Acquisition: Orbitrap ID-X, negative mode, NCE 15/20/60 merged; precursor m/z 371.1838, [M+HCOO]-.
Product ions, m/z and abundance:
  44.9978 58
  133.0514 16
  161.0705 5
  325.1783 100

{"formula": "C17H22N6O", "precursor_ion": "C18H23N6O3-", "fragments": "325.1783 C17H21N6O-; 161.0705 C7H7N5-; 133.0514 C6H5N4-", "rdbe": "10", "smiles": "Cc1nnc2ccc(NCC(c3ccco3)N3CCCCC3)nn12"}
